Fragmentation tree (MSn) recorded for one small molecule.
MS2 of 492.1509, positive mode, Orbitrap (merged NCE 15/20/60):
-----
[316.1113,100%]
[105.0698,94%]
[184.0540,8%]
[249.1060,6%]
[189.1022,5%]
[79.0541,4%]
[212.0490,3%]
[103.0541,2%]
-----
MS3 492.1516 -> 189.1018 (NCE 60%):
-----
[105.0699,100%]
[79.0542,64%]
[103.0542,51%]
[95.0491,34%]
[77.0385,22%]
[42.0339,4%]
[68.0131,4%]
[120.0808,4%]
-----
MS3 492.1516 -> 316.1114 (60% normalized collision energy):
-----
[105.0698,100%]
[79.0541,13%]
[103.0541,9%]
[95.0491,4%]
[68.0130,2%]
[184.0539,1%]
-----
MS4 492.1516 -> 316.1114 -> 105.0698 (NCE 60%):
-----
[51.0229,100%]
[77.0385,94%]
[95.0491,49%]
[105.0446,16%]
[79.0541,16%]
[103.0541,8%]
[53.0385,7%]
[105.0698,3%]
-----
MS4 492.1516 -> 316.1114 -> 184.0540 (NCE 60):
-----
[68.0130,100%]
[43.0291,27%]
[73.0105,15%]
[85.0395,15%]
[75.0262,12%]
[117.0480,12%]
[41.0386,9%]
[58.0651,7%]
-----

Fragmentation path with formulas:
C25H26N5O2S2+ -(C9H8N2S)-> C16H18N3O2S+ -(C8H9N3O2S)-> C8H9+
C25H26N5O2S2+ -(C9H8N2S)-> C16H18N3O2S+ -(C9H8O)-> C7H10N3OS+
Adduct: [M+H]+
Formula: C25H25N5O2S2
Smiles: CCC(Sc1nc(=O)cc(N)n1CCc1ccccc1)C(=O)Nc1nc(-c2ccccc2)cs1
